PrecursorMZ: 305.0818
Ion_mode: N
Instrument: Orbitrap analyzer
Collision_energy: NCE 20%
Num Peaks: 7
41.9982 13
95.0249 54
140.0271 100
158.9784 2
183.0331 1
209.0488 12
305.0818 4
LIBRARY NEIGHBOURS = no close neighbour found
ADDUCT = [M-H]-
CANDIDATE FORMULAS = C11H15F5O4 (+0.1 ppm), C14H15ClN4O2 (+2.4 ppm), C9H20F2N2O3S2 (+2.4 ppm), C12H14N6O2S (-2.7 ppm), C10H20ClFO7 (+3.0 ppm); 32 CHNOPSFCl formulas within 5 ppm
FORMULA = C14H15ClN4O2
FRAGMENTS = 209.0488 C10H10ClN2O-, 140.0271 C7H7ClN-, 95.0249 C4H3N2O-, 41.9982 CNO-
RDBE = 9
SMILES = Cc1c(Cl)cccc1NC(=O)NCCn1ncccc1=O
